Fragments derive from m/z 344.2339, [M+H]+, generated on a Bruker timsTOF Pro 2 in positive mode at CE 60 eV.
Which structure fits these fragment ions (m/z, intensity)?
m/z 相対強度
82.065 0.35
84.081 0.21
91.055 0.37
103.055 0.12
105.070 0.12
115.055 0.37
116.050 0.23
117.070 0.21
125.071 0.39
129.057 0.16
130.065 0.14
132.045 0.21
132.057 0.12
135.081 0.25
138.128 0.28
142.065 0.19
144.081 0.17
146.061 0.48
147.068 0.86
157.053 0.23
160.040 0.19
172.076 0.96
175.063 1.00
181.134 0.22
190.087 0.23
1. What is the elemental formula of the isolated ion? C20H30N3O2+
2. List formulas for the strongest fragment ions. 175.063 C10H9NO2+, 172.076 C11H10NO+, 147.068 C9H9NO+
3. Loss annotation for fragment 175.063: C10H21N2
4. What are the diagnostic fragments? 91.055 = benzyl/tropylium
5. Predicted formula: C20H29N3O2
6. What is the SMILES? C=C(C)CN1CCC(NC(=O)N2CCc3ccc(OC)cc3C2)CC1
